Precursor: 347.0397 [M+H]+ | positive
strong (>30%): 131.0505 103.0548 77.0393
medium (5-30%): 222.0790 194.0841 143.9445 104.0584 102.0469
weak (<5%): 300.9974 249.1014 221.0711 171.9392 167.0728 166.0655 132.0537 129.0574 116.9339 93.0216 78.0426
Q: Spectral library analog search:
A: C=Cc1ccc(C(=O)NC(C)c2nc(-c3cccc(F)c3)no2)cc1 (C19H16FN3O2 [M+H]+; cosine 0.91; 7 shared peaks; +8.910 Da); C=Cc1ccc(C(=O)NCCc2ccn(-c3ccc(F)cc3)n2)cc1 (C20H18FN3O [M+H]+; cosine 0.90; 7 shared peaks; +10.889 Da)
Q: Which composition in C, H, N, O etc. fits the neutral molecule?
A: C16H15BrN2O2
Q: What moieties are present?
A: amide; benzene ring; pyridine; aryl bromide
Q: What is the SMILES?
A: C=Cc1ccc(C(=O)Nc2cn(CC)cc(Br)c2=O)cc1
Q: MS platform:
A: Bruker timsTOF Pro 2
Q: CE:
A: 60 eV
Q: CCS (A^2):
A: 175.0
